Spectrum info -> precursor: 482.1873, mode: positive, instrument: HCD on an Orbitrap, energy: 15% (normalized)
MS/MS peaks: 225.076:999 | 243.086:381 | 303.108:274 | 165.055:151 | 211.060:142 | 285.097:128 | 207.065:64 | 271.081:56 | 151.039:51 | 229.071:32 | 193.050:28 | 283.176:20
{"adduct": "[M+NH4]+", "formula": "C19H28O13", "smiles": "COC(=O)C1=COC(OC2OC(CO)C(O)C(O)C2O)C(C(C)OC(C)=O)C1CC(=O)O", "name": "Diderroside"}
